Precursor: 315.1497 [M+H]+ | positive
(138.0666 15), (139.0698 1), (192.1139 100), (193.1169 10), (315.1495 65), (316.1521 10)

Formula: C13H22N4O3S
Fragments: 192.1139 C10H14N3O+, 138.0666 C6H8N3O+
Smiles: CCS(=O)(=O)N(C)C1CCN(c2nc(C)cc(=O)[nH]2)CC1
Instrument: Bruker timsTOF Pro 2
Collision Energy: 20 eV
Ccs: 166.8
